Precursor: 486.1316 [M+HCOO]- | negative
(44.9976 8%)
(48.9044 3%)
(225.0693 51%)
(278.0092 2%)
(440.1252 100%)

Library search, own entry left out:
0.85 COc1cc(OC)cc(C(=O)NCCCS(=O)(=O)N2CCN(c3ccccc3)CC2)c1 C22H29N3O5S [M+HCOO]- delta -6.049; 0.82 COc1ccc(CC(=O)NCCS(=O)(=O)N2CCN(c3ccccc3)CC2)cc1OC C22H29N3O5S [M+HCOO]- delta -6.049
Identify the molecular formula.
C20H22F3N3O3S
Structural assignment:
O=C(NCCS(=O)(=O)N1CCN(c2ccccc2)CC1)c1ccccc1C(F)(F)F
Instrument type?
Orbitrap ID-X
Which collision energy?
15% (normalized)
